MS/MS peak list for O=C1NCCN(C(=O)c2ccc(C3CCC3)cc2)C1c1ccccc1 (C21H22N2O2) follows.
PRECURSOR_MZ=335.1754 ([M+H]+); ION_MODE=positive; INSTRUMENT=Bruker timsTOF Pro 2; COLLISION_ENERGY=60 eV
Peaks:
STRONG, > 30 % | 103.0553 [C8H7+] 131.0500 [C9H7O+]
MEDIUM, 5–30 % | 77.0400 [C6H5+] 174.0923 [C11H12NO+]
WEAK, ≤ 5 % | 159.0812 [C11H11O+]
